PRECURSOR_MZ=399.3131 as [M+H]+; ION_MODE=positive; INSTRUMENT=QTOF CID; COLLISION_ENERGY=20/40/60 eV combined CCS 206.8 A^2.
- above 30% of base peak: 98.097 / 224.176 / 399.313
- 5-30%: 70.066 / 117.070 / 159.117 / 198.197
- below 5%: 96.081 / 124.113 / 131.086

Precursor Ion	C24H39N4O+
Formula	C24H38N4O
Groups	tertiary amine, urea, benzene ring, piperidine
Name	3-{1'-methyl-[1,4'-bipiperidin]-4-yl}-1-[1-(5,6,7,8-tetrahydronaphthalen-2-yl)ethyl]urea
Smiles	C1CC(NC(=O)NC(C)c2ccc3c(c2)CCCC3)CCN1C1CCN(C)CC1
